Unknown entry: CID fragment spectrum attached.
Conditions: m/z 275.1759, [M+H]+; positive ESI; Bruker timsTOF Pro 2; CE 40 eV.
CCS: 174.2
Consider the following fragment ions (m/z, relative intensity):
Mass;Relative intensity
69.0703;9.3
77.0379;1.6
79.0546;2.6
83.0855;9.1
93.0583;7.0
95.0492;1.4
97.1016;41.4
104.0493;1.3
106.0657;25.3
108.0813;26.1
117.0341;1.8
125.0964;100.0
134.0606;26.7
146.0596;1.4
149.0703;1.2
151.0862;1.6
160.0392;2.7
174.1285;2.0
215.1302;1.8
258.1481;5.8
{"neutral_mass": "274.1681", "precursor_ion": "C16H23N2O2+", "formula": "C16H22N2O2", "rdbe": "7", "groups": "amide; benzene ring", "smiles": "Cc1ccc(C(N)=O)cc1NC(=O)C1C(C)(C)C1(C)C"}
